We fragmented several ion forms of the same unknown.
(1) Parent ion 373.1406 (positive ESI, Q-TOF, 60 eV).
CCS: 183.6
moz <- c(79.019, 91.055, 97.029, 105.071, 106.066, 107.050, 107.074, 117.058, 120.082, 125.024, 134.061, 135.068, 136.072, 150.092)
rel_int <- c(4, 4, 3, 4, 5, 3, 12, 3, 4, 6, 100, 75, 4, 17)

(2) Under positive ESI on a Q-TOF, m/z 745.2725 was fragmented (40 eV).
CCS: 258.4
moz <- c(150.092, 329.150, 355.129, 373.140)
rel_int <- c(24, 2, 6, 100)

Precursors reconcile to 372.1333 from 373.1406 as [M+H]+, 372.1326 from 745.2725 as [2M+H]+.
Question: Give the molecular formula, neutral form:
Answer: C19H20N2O6
Question: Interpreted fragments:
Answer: from the [M+H]+ precursor, 150.092 C9H12NO+; 135.068 C8H9NO+; 134.061 C8H8NO+; 125.024 C6H5O3+; 107.074 C7H9N+
Question: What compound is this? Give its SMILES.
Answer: COc1ccc(C)cc1N1CC(C(=O)NCc2ccc(C(=O)O)o2)CC1=O
